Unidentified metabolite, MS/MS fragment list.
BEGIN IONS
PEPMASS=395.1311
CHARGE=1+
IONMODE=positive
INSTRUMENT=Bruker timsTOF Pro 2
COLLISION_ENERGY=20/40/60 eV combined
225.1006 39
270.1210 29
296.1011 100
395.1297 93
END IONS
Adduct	[M+Na]+
Neutral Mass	372.1409
Fragments	296.1011 C14H15N3NaO3+
Formula	C16H19F3N4O3
Rdbe	8
Groups	amide, imide, aniline nitrogen, urea, benzene ring, trifluoromethyl
Smiles	Cc1ccc(C(=O)NC2CC2)cc1NCC(=O)NC(=O)NCC(F)(F)F
